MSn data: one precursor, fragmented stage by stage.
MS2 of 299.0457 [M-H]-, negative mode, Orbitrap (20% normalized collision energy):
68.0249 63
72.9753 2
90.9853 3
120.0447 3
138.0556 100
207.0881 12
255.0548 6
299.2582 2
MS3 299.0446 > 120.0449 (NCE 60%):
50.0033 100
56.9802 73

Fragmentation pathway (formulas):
C10H11N4O5S- -(C3H5N3O4S)-> C7H6NO-
- Determine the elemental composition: C10H12N4O5S
- Any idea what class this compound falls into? Amino acids, peptides, and analogues
- Enter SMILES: CC1(Cn2ccnn2)C(C(=O)O)N2C(=O)CC2S1(=O)=O
- State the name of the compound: Tazobactam
